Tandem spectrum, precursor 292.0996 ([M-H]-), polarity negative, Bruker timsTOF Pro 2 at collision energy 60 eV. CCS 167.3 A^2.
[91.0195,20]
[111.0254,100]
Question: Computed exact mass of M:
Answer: 293.1063
Question: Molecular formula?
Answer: C15H16FNO4
Question: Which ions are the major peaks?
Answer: 111.0254 C6H4FO-
Question: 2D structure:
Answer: O=C(O)C1(C(=O)N2CCC(Oc3ccc(F)cc3)C2)CC1
Question: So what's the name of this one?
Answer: 1-[3-(4-fluorophenoxy)pyrrolidine-1-carbonyl]cyclopropane-1-carboxylic acid
